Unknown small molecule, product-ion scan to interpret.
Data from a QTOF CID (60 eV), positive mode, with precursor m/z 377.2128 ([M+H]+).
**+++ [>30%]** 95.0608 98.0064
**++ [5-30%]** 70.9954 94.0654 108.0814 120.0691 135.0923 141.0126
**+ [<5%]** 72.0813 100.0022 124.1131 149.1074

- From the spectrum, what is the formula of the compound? C18H28N6OS
- 2D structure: CCN1CCCC(CN(C)C(=O)NCc2cscn2)C1c1cnn(C)c1
